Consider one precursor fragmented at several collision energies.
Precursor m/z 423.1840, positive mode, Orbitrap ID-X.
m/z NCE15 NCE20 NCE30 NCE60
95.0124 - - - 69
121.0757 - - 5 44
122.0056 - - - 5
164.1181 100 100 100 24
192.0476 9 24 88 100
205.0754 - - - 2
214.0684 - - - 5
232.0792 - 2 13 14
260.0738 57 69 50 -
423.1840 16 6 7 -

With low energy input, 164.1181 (C9H14N3+) is the prominent product ion; with high energy input, 192.0476 (C10H10NOS+) is.
What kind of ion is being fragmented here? [M+H]+
Annotate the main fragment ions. 260.0738 C14H14NO2S+, 232.0792 C13H14NOS+, 192.0476 C10H10NOS+, 164.1181 C9H14N3+, 121.0757 C7H9N2+, 95.0124 C5H3O2+
What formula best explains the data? C23H26N4O2S
Molecular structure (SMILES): O=C(Nc1sc2c(c1CN1CCN(c3ccccn3)CC1)CCCC2)c1ccco1
